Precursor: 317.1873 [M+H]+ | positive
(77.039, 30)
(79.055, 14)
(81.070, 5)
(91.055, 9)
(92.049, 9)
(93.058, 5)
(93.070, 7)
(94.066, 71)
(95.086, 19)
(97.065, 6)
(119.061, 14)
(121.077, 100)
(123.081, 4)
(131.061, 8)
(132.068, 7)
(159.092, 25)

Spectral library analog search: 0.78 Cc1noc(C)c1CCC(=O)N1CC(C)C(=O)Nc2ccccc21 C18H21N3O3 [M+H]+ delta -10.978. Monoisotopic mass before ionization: 316.1787. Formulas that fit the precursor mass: C8H25FN8O2S (-1.6 ppm), C18H24N2O3 (+4.2 ppm), C8H22F2N8O3 (+5.5 ppm); 26 CHNOPSFCl formulas within 10 ppm. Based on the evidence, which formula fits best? C18H24N2O3. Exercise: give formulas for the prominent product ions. 159.092 C10H11N2+, 121.077 C7H9N2+, 119.061 C7H7N2+, 95.086 C7H11+, 94.066 C6H8N+, 91.055 C7H7+, 79.055 C6H7+, 77.039 C6H5+. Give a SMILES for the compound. C1(=O)Nc2ccccc2N(C(=O)CCC2CCOCC2)CC1C. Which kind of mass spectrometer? Bruker timsTOF Pro 2. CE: 60 eV. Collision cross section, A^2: 171.3.
